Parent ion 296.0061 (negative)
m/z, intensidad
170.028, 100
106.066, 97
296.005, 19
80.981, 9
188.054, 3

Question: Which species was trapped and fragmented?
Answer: [M-H]-
Question: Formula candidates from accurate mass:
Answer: C12H11NO4S2 (+1.4 ppm), C8H7F3N3O4P (+2.5 ppm), C12H3F4N3O2 (-9.3 ppm); 53 CHNOPSFCl formulas within 10 ppm
Question: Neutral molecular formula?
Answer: C12H11NO4S2
Question: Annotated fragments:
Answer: 170.028 C7H8NO2S-, 106.066 C7H8N-, 80.981 C4HS-
Question: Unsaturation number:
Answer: 8
Question: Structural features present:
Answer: carboxylic acid; aniline nitrogen; sulfonamide; benzene ring; thiophene
Question: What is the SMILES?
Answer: Cc1cccc(NS(=O)(=O)c2cc(C(=O)O)cs2)c1
Question: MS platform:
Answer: Bruker timsTOF Pro 2
Question: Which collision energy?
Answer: 20 eV
Question: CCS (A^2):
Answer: 163.4
